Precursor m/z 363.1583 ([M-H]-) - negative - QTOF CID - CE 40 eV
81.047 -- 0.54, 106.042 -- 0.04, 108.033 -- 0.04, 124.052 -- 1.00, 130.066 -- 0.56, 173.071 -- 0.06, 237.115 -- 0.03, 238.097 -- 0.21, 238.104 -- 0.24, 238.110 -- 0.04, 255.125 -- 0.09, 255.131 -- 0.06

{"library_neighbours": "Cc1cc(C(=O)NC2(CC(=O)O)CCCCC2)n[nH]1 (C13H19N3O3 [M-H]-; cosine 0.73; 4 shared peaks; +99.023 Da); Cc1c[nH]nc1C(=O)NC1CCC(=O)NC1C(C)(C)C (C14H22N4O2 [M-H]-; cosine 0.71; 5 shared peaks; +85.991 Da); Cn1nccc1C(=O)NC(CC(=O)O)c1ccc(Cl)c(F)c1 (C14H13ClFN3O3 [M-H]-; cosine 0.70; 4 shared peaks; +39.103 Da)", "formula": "C19H20N6O2", "smiles": "Cc1cc(C(=O)N2Cc3ccc(CNC(=O)c4cc(C)n[nH]4)cc3C2)[nH]n1"}
